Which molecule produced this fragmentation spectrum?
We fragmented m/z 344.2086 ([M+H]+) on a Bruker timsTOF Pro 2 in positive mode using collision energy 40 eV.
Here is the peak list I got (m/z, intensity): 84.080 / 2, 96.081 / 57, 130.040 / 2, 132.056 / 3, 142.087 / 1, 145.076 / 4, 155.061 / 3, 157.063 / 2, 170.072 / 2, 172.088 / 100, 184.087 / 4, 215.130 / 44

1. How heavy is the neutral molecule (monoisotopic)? 343.2008
2. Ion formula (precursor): C18H26N5O2+
3. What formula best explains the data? C18H25N5O2
4. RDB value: 9
5. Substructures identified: amide; tertiary amine; aniline nitrogen; nitrile; pyridine; morpholine; pyrrolidine
6. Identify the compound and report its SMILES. C(=O)(CCN1CCC(CNc2ncccc2C#N)C1)N1CCOCC1
